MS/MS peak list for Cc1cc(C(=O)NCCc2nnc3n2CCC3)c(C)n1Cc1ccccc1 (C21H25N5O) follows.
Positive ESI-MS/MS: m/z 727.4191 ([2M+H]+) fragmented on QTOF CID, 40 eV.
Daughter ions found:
m/z,intensidad
136.089,3.2
179.093,4.1
212.107,44.8
364.214,100.0
CCS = 264.6
